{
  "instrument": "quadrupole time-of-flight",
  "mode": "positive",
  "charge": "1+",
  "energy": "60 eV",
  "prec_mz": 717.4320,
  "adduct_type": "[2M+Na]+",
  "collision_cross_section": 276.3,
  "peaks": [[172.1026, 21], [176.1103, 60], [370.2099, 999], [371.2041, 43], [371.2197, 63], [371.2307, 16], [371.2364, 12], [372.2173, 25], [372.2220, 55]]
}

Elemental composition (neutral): C19H29N3O3. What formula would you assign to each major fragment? 370.2099 C19H29N3NaO3+. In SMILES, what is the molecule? CC(=O)NC(C(=O)N(C)Cc1ccccc1N1CCOCC1)C(C)C.
